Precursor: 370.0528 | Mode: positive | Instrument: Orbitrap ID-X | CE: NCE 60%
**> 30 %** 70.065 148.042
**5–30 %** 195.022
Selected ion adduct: [M+H]+
Candidate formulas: C12H9F2N7O3S (-0.1 ppm), C14H15N3O5S2 (+0.6 ppm), C14H10ClF2N5O3 (+4.1 ppm), C12H12ClF4N5S (+4.7 ppm); 75 CHNOPSFCl formulas within 5 ppm
What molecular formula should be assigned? C14H15N3O5S2
Diagnostic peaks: 70.065 = pyrrolinium (proline/pyrrolidine immonium)
Inferred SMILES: C1CCC(C(=O)Nc2nc3cc4c(cc3s2)OCO4)N1S(C)(=O)=O
